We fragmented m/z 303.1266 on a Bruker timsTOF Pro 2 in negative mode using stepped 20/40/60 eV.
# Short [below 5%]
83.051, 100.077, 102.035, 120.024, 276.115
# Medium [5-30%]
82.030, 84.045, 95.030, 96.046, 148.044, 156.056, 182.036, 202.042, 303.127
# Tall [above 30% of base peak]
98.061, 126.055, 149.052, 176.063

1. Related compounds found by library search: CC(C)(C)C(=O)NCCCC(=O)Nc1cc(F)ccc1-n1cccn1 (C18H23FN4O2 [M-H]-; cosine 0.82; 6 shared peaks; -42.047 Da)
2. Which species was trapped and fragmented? [M-H]-
3. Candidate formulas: C15H17FN4O2 (+1.1 ppm), C14H24O5S (-1.9 ppm), C15H22F2O2S (+9.9 ppm); 36 CHNOPSFCl formulas within 10 ppm
4. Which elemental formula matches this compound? C15H17FN4O2
5. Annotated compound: 1-[1-(2-fluorophenyl)-1H-pyrazol-4-yl]-3-[(3-hydroxycyclobutyl)methyl]urea
6. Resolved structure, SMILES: O=C(NCC1CC(O)C1)Nc1cnn(-c2ccccc2F)c1
